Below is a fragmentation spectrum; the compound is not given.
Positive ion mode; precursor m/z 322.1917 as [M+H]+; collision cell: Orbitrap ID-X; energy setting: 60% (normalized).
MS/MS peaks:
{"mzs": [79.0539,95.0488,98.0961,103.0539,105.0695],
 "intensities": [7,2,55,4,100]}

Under [M+H]+, neutral M equals 322.1917 - 1.0073 = 321.1844 Da.
Filtering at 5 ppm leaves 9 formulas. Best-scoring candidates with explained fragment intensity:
C20H23N3O +1.0 ppm, 100%
C17H24FN3O2 -2.6 ppm, 100%
C18H28NO2P -4.2 ppm, 100%
C19H28ClNO -4.7 ppm, 100%
Coverage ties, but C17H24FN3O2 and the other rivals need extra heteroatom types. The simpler C20H23N3O is right (+1.0 ppm; RDBE 11).
Main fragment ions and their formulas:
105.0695 C8H9+, loss of C12H15N3O
103.0539 C8H7+, loss of C12H17N3O
98.0961 C6H12N+, loss of C14H12N2O
79.0539 C6H7+, loss of C14H17N3O
Fragment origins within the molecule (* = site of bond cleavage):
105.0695 *C(C)c1ccccc1
103.0539 *C(C)c1ccccc1
98.0961 *CC1CCN(*)CC1
79.0539 *c1ccccc1
We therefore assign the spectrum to c1ccc(C(C)N2CCC(COc3cc(C#N)ccn3)CC2)cc1, a compound of formula C20H23N3O.
